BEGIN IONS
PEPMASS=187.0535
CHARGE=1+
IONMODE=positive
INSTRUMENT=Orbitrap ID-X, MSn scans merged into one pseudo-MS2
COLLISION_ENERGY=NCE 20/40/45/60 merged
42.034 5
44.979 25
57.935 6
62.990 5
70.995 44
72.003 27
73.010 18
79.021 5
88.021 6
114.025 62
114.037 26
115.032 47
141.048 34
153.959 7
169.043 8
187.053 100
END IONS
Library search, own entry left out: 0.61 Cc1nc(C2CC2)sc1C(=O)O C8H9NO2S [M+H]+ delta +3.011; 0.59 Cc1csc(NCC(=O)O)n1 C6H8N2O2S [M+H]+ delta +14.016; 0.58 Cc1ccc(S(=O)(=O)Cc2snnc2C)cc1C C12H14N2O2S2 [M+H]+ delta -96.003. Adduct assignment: [M+H]+. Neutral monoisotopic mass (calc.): 186.0463. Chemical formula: C7H10N2O2S. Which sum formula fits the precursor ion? C7H11N2O2S+. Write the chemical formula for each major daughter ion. 169.043 C7H9N2OS+, 141.048 C6H9N2S+, 115.032 C4H7N2S+, 114.025 C4H6N2S+, 42.034 C2H4N+. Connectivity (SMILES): Cc1csc(NC(C)C(=O)O)n1. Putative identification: 2-[(4-methyl-1,3-thiazol-2-yl)amino]propanoic acid.
